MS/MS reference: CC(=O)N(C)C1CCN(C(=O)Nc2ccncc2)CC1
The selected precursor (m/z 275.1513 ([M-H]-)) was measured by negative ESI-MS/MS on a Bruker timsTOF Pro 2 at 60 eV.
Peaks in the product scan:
intense (above 30% of base peak): 72.0457, 93.0464, 119.0260 | moderate (5-30%): 91.0284
CCS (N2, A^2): 172.0
